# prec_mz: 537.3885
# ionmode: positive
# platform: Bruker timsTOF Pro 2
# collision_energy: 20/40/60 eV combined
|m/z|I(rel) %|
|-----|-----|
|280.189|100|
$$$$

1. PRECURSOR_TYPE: [2M+Na]+
2. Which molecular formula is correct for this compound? C14H27NO3
3. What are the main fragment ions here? 280.189 C14H27NNaO3+
4. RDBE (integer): 2
